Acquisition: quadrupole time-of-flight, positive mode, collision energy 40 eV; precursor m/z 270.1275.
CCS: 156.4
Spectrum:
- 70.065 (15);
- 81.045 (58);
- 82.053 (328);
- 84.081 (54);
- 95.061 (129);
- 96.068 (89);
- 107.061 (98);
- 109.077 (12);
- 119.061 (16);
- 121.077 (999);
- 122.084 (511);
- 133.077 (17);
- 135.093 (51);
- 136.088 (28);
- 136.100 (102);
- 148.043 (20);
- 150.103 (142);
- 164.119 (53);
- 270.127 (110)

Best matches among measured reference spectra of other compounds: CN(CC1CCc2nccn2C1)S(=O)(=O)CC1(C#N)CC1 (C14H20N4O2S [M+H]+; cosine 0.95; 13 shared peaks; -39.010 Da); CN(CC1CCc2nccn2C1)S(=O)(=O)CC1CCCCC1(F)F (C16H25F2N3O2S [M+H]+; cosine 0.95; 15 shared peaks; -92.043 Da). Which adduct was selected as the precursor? [M+H]+. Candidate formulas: C12H19N3O2S (+1.6 ppm), C9H20FN3O3S (-2.7 ppm), C8H19N3O7 (-7.7 ppm); 19 CHNOPSFCl formulas within 10 ppm. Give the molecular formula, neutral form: C12H19N3O2S. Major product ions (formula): 150.103 C8H12N3+; 122.084 C7H10N2+; 121.077 C7H9N2+; 95.061 C5H7N2+; 82.053 C4H6N2+. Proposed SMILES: CN(CC1CCc2nccn2C1)S(=O)(=O)C1CC1.
